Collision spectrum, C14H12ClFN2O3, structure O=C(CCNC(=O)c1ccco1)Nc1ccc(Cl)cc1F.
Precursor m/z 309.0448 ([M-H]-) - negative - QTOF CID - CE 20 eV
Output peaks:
{110.025 <80>  144.002 <40>  166.006 <100>  178.007 <16>  198.013 <9>  309.045 <42>}
